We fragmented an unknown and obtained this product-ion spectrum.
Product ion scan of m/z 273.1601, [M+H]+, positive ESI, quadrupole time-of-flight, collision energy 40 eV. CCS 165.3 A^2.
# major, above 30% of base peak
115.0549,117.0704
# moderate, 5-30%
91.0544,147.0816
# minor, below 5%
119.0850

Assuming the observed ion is [M+H]+, M is 273.1601 - 1.0073 = 272.1528 Da.
Exam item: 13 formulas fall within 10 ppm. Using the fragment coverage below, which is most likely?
C7H22FN6O2P +0.9 ppm, 91%
C9H20N8S -1.2 ppm, 80%
C16H20N2O2 +1.3 ppm, 100%
Since C16H20N2O2 explains more fragment intensity than any rival, it was chosen (+1.3 ppm, RDBE 8).
Explaining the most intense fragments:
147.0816 C10H11O+, loss of C6H10N2O
117.0704 C9H9+, loss of C7H12N2O2
115.0549 C9H7+, loss of C7H14N2O2
91.0544 C7H7+, loss of C9H14N2O2; benzyl/tropylium
Substructure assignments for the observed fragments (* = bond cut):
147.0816 *Cc1cccc2c1CCOC2
So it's N#CCC1(O)CCN(Cc2cccc3c2CCOC3)C1, which fits C16H20N2O2.
